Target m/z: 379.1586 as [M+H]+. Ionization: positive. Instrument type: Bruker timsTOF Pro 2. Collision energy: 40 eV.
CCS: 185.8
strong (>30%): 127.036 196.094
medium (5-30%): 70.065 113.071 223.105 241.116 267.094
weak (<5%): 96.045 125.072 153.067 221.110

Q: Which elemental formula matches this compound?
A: C18H20F2N4O3
Q: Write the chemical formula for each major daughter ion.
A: 241.116 C12H15F2N2O+; 196.094 C11H12F2N+; 127.036 C7H5F2+
Q: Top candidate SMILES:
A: Cc1cc(CNC(=O)NC2CCCN(Cc3ccc(F)cc3F)C2=O)no1
